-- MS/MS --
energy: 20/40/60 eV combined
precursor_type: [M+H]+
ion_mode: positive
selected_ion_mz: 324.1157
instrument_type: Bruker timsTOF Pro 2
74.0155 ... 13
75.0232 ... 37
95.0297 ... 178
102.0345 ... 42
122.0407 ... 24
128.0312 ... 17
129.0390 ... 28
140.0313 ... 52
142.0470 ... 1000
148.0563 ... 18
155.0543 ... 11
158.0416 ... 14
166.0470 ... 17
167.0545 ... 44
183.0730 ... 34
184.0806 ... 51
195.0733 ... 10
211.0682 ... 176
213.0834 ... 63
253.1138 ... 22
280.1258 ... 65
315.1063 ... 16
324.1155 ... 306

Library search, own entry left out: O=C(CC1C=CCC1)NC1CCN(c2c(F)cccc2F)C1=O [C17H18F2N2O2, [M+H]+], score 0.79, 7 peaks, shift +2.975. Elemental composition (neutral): C15H15F2N3O3. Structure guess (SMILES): o1c(CCC)nn(C2CCN(c3c(F)cccc3F)C2=O)c1=O.
